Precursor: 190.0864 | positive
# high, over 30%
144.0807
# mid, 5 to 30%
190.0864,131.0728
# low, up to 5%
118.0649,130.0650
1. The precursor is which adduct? [M+H]+
2. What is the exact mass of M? 189.0790
3. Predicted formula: C11H11NO2
4. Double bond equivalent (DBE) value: 7
5. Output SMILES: Cc1cc2ccccc2n1CC(=O)O
6. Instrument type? Orbitrap ID-X
7. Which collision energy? NCE 30%
